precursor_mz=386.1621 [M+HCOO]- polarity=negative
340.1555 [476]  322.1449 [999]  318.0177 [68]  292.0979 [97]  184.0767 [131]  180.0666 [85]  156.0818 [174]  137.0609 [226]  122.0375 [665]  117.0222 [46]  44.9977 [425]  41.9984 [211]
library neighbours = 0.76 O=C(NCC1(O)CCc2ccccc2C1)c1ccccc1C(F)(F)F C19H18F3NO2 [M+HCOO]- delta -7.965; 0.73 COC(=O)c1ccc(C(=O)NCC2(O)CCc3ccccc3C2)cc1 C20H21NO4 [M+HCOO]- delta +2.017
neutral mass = 341.1627
formula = C20H23NO4
precursor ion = C21H24NO6-
fragments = 340.1555 C20H22NO4-, 322.1449 C20H20NO3-, 137.0609 C8H9O2-, 122.0375 C7H6O2-, 41.9984 CNO-
diagnostic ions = 41.9984 = cyanate
smiles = COc1cc(OC)cc(C(=O)NCC2(O)CCc3ccccc3C2)c1
instrument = Orbitrap ID-X, MSn scans merged into one pseudo-MS2
collision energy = NCE 15/20/40/60 merged
